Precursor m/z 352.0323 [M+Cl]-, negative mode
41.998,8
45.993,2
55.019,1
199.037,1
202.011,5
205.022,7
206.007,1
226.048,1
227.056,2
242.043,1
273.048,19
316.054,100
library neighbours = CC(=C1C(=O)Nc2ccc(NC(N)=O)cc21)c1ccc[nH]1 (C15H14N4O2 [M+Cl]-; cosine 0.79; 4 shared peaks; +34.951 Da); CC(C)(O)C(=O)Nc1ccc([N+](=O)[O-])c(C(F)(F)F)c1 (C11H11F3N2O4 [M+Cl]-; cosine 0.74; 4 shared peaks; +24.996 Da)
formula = C12H10F3N3O4
fragments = 316.054 C12H9F3N3O4-, 273.048 C11H8F3N2O3-, 41.998 CNO-
class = Azolidines / Imidazolidines
smiles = CC1(C)NC(=O)N(c2ccc([N+](=O)[O-])c(C(F)(F)F)c2)C1=O
name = nilutamide
instrument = Orbitrap ID-X
collision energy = NCE 15/20/60 merged
